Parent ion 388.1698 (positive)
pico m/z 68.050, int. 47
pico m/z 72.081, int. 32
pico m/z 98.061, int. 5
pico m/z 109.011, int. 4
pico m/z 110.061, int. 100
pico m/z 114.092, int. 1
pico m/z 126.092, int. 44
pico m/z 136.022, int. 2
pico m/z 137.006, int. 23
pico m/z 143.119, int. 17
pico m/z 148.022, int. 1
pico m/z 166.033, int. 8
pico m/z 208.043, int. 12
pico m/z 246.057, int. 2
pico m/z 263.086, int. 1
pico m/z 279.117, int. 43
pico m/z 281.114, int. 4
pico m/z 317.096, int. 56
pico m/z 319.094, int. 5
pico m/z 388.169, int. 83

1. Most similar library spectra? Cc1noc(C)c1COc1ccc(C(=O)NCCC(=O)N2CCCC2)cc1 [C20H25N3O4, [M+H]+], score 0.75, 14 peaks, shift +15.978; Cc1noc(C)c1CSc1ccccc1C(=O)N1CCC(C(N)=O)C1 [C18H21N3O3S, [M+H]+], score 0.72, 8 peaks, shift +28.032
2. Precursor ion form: [M+H]+
3. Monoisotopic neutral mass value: 387.1617
4. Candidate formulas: C14H24F3N3O6 (+2.1 ppm), C20H25N3O3S (+2.2 ppm), C21H18FN7 (+4.5 ppm), C22H26ClNO3 (+6.2 ppm); 93 CHNOPSFCl formulas within 10 ppm
5. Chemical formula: C20H25N3O3S
6. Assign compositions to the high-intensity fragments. 317.096 C16H17N2O3S+, 110.061 C6H8NO+, 68.050 C4H6N+
7. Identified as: 2-{[(3,5-dimethyl-1,2-oxazol-4-yl)methyl]sulfanyl}-N-[3-oxo-3-(pyrrolidin-1-yl)propyl]benzamide
8. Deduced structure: Cc1noc(C)c1CSc1ccccc1C(=O)NCCC(=O)N1CCCC1
9. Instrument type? Bruker timsTOF Pro 2
10. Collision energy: stepped 20/40/60 eV
11. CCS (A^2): 180.8
